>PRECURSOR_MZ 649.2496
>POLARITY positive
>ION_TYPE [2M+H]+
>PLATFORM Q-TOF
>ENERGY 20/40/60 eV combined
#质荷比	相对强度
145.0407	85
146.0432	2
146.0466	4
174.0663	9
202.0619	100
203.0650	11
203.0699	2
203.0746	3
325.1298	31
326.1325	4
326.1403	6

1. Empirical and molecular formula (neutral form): C17H16N4O3
2. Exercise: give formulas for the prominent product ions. 325.1298 C17H17N4O3+, 202.0619 C10H8N3O2+, 174.0663 C9H8N3O+, 145.0407 C8H5N2O+
3. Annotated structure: COc1cccc(NC(=O)CNC(=O)c2ccc3[nH]ncc3c2)c1
